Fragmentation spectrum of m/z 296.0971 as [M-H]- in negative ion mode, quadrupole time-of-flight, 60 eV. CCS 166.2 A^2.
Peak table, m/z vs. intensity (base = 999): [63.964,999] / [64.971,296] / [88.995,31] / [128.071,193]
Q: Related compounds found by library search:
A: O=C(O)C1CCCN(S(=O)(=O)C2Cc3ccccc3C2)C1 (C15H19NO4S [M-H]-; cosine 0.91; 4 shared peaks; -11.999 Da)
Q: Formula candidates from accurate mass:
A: C14H19NO4S (+3.0 ppm), C13H22Cl2FNO (-6.3 ppm), C8H20N5O3PS (+6.5 ppm); 30 CHNOPSFCl formulas within 10 ppm
Q: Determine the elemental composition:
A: C14H19NO4S
Q: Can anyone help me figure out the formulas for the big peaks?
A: 128.071 C6H10NO2-, 88.995 C2H3NOS-, 64.971 HO2S-, 63.964 O2S-
Q: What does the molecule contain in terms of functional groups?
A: carboxylic acid, sulfonamide, benzene ring, piperidine
Q: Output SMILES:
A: O=C(O)C1CCCN(S(=O)(=O)CCc2ccccc2)C1
Q: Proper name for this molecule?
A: 1-(2-phenylethanesulfonyl)piperidine-3-carboxylic acid
